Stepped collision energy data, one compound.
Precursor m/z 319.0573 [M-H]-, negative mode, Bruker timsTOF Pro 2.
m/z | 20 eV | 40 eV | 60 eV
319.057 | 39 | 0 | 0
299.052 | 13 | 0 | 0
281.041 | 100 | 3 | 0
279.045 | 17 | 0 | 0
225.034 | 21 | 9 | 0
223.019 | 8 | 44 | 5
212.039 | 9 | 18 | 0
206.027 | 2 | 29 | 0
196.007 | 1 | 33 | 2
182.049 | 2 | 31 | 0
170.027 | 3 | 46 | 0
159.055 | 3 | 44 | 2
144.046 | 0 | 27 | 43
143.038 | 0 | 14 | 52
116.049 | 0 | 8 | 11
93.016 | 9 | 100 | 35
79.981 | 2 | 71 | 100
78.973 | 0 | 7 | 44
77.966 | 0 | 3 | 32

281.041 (C12H10FN2O3S-) is most intense at low collision energy but is overtaken by 79.981 (H2NO2S-) at high collision energy.
{"fragments": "299.052 C12H12FN2O4S-; 281.041 C12H10FN2O3S-; 279.045 C12H11N2O4S-; 225.034 C9H9N2O3S-; 212.039 C9H10NO3S-; 196.007 C8H6NO3S-; 144.046 C9H6NO-; 116.049 C8H6N-", "formula": "C12H14F2N2O4S", "smiles": "Cc1c(C(=O)N2CC(O)(C(F)F)C2)cccc1S(N)(=O)=O"}
